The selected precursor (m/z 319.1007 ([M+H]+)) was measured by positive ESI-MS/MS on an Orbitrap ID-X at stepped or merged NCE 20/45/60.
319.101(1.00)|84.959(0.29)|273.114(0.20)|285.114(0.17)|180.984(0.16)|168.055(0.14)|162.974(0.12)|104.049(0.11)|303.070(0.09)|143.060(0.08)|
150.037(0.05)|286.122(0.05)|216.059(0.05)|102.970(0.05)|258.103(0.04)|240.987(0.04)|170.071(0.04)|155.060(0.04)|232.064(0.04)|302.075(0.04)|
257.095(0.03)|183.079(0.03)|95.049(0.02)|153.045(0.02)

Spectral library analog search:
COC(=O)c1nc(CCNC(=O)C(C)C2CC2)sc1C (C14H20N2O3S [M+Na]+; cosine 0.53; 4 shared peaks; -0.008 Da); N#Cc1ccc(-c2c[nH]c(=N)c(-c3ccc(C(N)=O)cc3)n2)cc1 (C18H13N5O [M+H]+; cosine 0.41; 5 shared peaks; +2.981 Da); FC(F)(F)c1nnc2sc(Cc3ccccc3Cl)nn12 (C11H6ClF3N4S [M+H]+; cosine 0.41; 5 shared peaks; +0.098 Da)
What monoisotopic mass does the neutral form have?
318.0939
What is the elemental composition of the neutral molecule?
C18H14N4S
Formula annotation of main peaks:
303.070 C17H11N4S+, 302.075 C18H12N3S+, 273.114 C17H13N4+, 216.059 C11H10N3S+
Molecular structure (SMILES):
CSc1nc(-c2ccccc2)nc(Nc2ccccc2)c1C#N
